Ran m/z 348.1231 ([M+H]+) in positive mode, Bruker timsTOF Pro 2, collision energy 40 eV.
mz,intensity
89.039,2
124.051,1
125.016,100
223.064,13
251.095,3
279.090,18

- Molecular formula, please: C16H18ClN5O2
- Are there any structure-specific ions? 125.016 = chlorobenzyl
- Molecular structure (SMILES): C(=O)(CCn1cncn1)N1CCN(Cc2ccc(Cl)cc2)C(=O)C1
